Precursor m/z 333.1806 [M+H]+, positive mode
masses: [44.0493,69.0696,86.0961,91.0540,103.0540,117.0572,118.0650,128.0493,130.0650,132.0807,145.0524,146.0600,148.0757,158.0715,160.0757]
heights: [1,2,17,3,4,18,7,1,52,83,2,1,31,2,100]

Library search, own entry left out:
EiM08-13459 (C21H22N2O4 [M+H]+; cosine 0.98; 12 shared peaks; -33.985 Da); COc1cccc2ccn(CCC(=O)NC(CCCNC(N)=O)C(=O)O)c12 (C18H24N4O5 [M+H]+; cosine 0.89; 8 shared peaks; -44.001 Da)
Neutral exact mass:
332.1736
Formulas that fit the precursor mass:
C18H24N2O4 (-0.9 ppm), C15H28ClF3O2 (+1.0 ppm), C9H26FN6O4P (-1.2 ppm); 21 CHNOPSFCl formulas within 5 ppm
Composition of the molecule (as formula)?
C18H24N2O4
Class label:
Amino acids, peptides, and analogues
Structure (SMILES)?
N(C(=O)CCn1ccc2cccc(OC)c21)C(CC(C)C)C(=O)O
Instrument:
Orbitrap ID-X
Energy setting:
NCE 60
